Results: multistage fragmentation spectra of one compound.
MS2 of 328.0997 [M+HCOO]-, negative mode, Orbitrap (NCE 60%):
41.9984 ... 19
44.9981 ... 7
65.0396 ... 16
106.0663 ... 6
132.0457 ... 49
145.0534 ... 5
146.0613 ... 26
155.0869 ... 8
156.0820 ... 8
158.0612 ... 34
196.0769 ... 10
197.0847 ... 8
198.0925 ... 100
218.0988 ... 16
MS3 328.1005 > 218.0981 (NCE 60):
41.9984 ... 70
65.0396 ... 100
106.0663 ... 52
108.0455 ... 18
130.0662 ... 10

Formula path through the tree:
C15H16F2NO5- -(C2H3FO4)-> C13H13FNO-
{"formula": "C14H15F2NO3", "smiles": "CC(F)(F)C1(C(=O)Nc2cccc(CC(=O)O)c2)CC1"}
